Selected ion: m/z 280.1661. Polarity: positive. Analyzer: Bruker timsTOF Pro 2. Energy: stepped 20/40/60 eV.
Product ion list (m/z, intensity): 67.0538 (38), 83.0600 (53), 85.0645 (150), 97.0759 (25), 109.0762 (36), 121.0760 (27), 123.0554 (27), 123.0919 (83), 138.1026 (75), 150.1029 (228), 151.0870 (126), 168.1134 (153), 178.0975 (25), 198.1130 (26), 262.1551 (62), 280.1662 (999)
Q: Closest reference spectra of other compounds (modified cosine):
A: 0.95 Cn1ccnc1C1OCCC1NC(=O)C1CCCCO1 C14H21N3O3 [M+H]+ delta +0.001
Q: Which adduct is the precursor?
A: [M+H]+
Q: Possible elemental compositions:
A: C14H21N3O3 (+1.9 ppm), C13H26ClNO3 (-4.6 ppm), C14H21F4N (-7.8 ppm); 10 CHNOPSFCl formulas within 10 ppm
Q: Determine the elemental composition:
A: C14H21N3O3
Q: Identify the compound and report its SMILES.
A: Cn1ccnc1C1OCCC1NC(=O)C1CCC(C)O1
